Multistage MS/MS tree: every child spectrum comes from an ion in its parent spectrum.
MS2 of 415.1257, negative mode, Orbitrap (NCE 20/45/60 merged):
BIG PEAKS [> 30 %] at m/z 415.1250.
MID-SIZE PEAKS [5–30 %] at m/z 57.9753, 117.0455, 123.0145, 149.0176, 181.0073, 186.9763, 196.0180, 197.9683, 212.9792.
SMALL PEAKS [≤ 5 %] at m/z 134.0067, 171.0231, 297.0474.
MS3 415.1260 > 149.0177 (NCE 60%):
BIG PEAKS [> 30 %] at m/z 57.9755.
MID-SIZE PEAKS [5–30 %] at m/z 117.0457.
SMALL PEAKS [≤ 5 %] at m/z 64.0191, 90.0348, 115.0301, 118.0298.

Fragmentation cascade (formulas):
C20H23N4O2S2- -(C13H18N2O2S)-> C7H5N2S-
Question: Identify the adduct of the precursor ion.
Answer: [M-H]-
Question: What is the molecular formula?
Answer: C20H24N4O2S2
Question: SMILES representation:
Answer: NS(=O)(=O)c1ccc(NC(=S)N2CCN(CC=Cc3ccccc3)CC2)cc1
